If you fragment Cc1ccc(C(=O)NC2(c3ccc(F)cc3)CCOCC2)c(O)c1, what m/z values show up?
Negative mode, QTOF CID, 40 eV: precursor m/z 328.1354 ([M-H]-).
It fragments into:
#mz	norm. int.
105.0347	4
106.0426	2
107.0505	51
132.0453	32
149.0606	8
150.0561	50
202.0880	15
252.0836	7
264.0846	2
265.0926	7
270.0947	21
283.1022	2
284.1102	3
310.1252	6
328.1368	100
